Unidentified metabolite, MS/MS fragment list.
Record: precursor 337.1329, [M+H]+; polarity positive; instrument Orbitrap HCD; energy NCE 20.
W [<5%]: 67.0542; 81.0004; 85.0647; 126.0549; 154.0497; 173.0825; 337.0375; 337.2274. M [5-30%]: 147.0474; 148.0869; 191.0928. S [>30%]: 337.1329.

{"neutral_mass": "336.1256", "precursor_ion": "C15H21N4O3S+", "fragments": "191.0928 C9H11N4O+, 148.0869 C8H10N3+, 147.0474 C6H11O2S+", "formula": "C15H20N4O3S", "rdbe": "8", "groups": "amide, sulfone, pyrazole, pyrimidine", "smiles": "Cc1cc(C(=O)NC(C)C2(S(C)(=O)=O)CC2)n2nc(C)cc2n1"}
